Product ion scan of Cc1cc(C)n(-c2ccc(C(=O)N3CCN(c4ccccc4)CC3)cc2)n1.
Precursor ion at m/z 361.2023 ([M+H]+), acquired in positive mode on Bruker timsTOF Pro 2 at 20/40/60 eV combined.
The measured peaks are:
30-100%: 199.088 [C12H11N2O+], 361.204 [C22H25N4O+]
5-30%: 103.055 [C8H7+], 130.066 [C9H8N+], 171.092 [C11H11N2+]
Collision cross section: 204.5
